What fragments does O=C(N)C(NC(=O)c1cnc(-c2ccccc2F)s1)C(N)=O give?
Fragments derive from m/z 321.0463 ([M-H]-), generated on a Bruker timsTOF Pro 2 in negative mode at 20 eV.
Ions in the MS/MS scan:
strong (>30%): 99.0194 [C3H3N2O2-] 278.0402 [C12H9FN3O2S-]
medium (5-30%): 261.0149 [C12H6FN2O2S-]
weak (<5%): 178.0124 [C9H5FNS-]
Collision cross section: 184.1
